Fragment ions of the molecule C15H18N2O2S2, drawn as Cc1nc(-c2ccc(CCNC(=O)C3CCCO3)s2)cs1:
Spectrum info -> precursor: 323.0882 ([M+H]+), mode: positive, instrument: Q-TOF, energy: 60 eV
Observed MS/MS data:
strong (>30%): 134.019 123.027
medium (5-30%): 166.999 208.025 [C10H10NS2+] 136.017 121.012 71.050 [C4H7O+] 152.983
Collision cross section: 168.3
